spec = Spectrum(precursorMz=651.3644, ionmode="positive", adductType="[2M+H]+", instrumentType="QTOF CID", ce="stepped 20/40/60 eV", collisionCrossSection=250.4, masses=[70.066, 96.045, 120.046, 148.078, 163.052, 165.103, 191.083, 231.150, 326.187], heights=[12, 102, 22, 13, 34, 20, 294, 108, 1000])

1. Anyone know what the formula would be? C19H23N3O2
2. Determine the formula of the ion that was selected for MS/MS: C38H47N6O4+
3. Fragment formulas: 326.187 C19H24N3O2+; 231.150 C14H19N2O+; 191.083 C10H11N2O2+; 163.052 C8H7N2O2+; 96.045 C5H6NO+
4. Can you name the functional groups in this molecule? urea, benzene ring, pyridine, pyrrolidine
5. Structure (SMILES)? CCCc1ccccc1NC(=O)N1CCC(Oc2cccnc2)C1
